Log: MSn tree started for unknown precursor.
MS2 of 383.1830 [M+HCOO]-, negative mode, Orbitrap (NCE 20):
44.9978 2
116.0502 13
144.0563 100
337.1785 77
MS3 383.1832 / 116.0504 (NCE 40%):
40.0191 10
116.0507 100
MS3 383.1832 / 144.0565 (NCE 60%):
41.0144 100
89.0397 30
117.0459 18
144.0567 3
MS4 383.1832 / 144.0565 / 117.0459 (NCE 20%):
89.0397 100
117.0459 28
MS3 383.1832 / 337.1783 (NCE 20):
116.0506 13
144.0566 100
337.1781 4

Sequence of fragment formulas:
C19H23N6O3-, minus C11H17N3O3 gives C8H6N3-, minus CHN gives C7H5N2-
C19H23N6O3-, minus CH2O2 gives C18H21N6O-
Formula	C18H22N6O
Smiles	CC(C)c1cc(C(=O)NCCn2cc(-c3ccccc3)nn2)n(C)n1
